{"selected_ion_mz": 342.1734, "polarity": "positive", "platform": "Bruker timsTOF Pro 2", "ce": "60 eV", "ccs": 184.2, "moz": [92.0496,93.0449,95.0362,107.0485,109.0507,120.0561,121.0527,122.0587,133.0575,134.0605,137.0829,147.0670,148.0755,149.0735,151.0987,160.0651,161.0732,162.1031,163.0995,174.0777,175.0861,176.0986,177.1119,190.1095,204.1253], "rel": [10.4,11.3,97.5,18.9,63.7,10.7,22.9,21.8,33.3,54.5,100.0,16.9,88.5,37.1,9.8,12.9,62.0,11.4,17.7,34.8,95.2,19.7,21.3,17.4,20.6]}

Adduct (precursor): [M+H]+. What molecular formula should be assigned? C18H20FN5O. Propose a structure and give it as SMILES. CCCc1cc(N2CCOC(c3cccc(F)c3)C2)n2ncnc2n1.
